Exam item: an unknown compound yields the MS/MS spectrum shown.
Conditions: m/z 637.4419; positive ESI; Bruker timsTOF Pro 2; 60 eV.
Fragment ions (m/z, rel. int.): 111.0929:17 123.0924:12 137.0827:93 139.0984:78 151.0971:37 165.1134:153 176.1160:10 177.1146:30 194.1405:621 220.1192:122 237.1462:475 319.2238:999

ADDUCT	[2M+H]+
FORMULA	C16H26N6O
SMILES	Cc1nnc2n1CCN(C1CN(C(=O)NC3CCCCC3)C1)C2
